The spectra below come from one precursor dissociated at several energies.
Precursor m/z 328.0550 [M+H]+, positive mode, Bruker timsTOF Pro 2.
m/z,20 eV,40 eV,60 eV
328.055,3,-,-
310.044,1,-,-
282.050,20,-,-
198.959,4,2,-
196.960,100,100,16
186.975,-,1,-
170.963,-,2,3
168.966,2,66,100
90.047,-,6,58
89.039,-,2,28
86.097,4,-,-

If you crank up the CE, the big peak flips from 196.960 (C8H6BrO+) to 168.966 (C7H6Br+).
Q: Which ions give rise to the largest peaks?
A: 282.050 C13H17BrNO+, 196.960 C8H6BrO+, 168.966 C7H6Br+, 90.047 C7H6+, 89.039 C7H5+
Q: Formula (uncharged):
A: C14H18BrNO3
Q: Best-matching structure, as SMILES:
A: Cc1cc(Br)cc(C(=O)NC(CC(C)C)C(=O)O)c1
